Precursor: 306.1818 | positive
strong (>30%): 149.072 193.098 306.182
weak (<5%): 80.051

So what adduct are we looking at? [M+H]+. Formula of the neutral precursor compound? C16H23N3O3. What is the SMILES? CC1Cc2c(C(=O)N3CC(O)(C4CC4)C3)nn(C)c2C(C)O1. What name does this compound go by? rac-3-cyclopropyl-1-[(5R,7S)-1,5,7-trimethyl-1H,4H,5H,7H-pyrano[3,4-c]pyrazole-3-carbonyl]azetidin-3-ol. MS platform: Bruker timsTOF Pro 2. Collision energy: stepped 20/40/60 eV.
